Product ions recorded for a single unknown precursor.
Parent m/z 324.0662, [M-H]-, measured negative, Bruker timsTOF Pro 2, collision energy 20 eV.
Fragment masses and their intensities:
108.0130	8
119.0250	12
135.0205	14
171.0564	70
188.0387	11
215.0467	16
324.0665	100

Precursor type [M-H]-; M(neutral) = 324.0662 + 1.0073 = 325.0735 Da.
10 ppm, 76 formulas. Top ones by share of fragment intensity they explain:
C11H9F2N7O3 -0.1 ppm, 100%
C13H15N3O5S +0.7 ppm, 100%
C15H12N5O2P +1.9 ppm, 100%
C14H11N7OS -3.4 ppm, 100%
Equal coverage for C13H15N3O5S and C11H9F2N7O3 in the MS/MS; the formula we report is C13H15N3O5S (+0.7 ppm, RDBE 8).
Going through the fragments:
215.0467 C11H7N2O3-, loss of C2H7NO2S
188.0387 C7H10NO3S-, loss of C6H4N2O2
171.0564 C10H7N2O-, loss of C3H7NO4S
135.0205 C6H3N2O2-, loss of C7H11NO3S
119.0250 C6H3N2O-, loss of C7H11NO4S
108.0130 C2H6NO2S-, loss of C11H8N2O3
Fragment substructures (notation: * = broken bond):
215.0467 *c1cc(C(=O)Nc2ccncc2O)c(C)o1
188.0387 *c1cc(S(=O)(=O)N(C)C)oc1C
135.0205 *C(=O)Nc1ccncc1O
119.0250 *C(=O)Nc1ccncc1*
Best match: o1c(S(=O)(=O)N(C)C)cc(C(=O)Nc2ccncc2O)c1C [C13H15N3O5S]
